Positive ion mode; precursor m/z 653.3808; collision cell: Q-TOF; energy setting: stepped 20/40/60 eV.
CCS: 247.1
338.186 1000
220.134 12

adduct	[2M+Na]+
neutral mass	315.1947
formula	C18H25N3O2
smiles	Cc1nn(CCO)c(C)c1CN1CC(C)(C)Oc2ccccc21
